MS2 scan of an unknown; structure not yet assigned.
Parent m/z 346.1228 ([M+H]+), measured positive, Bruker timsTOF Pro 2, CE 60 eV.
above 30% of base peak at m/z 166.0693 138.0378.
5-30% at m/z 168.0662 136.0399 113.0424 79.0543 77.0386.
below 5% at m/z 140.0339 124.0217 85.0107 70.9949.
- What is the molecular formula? C17H19N3O3S
- Structure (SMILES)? COC(=O)c1ccc(C(=O)NCCc2nc3c(s2)CCCC3)nc1
